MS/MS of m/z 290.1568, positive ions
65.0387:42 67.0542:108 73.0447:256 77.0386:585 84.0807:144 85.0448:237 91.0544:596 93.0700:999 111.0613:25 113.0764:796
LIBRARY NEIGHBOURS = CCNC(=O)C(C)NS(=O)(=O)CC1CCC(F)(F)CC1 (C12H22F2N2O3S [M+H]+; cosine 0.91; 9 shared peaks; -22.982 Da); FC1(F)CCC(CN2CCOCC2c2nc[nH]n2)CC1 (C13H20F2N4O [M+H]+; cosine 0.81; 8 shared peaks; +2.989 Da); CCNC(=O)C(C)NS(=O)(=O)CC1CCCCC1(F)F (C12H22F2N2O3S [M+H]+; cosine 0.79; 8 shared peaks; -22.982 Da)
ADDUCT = [M+H]+
FORMULA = C14H21F2NO3
FRAGMENTS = 113.0764 C7H10F+; 93.0700 C7H9+; 91.0544 C7H7+; 77.0386 C6H5+; 73.0447 C4H6F+
SMILES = CC1(C(=O)N2CCCC(C(=O)O)C2)CCC(F)(F)CC1
INSTRUMENT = Bruker timsTOF Pro 2
COLLISION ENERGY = 60 eV
CCS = 160.6
